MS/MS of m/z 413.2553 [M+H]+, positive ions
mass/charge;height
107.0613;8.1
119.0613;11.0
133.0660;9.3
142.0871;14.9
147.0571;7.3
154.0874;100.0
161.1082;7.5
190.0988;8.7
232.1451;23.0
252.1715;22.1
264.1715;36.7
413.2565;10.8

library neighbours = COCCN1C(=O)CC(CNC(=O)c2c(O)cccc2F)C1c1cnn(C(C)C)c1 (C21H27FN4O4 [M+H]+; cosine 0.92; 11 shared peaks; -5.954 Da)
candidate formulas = C23H32N4O3 (+1.4 ppm), C20H39ClF2N2S (-2.5 ppm), C21H31F3N4O (+7.3 ppm); 61 CHNOPSFCl formulas within 10 ppm
formula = C23H32N4O3
fragments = 264.1715 C14H22N3O2+, 232.1451 C13H18N3O+, 154.0874 C8H12NO2+
smiles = c1c(C2C(CNC(=O)c3cc(C)cc(C)c3)CC(=O)N2CCOC)cnn1C(C)C
instrument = Bruker timsTOF Pro 2
collision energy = stepped 20/40/60 eV
ccs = 206.2
